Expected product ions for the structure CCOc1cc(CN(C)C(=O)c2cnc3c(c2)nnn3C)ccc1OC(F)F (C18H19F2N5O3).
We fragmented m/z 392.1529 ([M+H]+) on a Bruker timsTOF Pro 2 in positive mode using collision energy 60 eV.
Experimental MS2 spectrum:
strong (>30%): 105.0338 133.0401 134.0594 153.0351
medium (5-30%): 77.0386 78.0337 79.0539 89.0387 103.0545 105.0452 105.0705 106.0290 106.0663 119.0244 123.0443 151.0754 162.0899 163.0615 195.0556
weak (<5%): 162.0549
CCS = 179.5
